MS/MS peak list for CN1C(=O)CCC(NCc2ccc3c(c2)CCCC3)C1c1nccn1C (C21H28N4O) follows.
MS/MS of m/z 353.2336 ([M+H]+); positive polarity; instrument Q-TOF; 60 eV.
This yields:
[79.054,11] [83.060,31](C4H7N2+) [91.054,23](C7H7+) [95.061,16](C5H7N2+) [105.070,37](C8H9+) [115.055,21](C9H7+) [117.070,66](C9H9+) [128.062,10](C10H8+) [129.070,17](C10H9+) [130.078,36](C10H10+) [145.102,100](C11H13+) [196.099,10](C13H12N2+) [223.123,13](C15H15N2+) [224.130,12](C15H16N2+) [237.139,21](C16H17N2+) [239.155,13](C16H19N2+).
